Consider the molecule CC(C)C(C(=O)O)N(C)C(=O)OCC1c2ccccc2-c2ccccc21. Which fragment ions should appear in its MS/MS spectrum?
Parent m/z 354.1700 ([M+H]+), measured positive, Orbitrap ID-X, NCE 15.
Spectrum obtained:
179.086	999
132.102	686
86.096	232
130.086	41
